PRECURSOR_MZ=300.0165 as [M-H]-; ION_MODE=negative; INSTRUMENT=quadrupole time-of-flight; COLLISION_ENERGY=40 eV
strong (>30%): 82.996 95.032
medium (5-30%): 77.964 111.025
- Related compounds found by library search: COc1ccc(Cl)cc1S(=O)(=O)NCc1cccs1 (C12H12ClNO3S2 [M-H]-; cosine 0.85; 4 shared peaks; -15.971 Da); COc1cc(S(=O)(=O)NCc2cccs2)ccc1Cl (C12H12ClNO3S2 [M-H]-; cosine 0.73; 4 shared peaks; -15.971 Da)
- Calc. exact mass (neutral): 301.0243
- What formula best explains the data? C12H12FNO3S2
- Connectivity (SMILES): c1csc(CNS(=O)(=O)c2ccc(F)cc2OC)c1
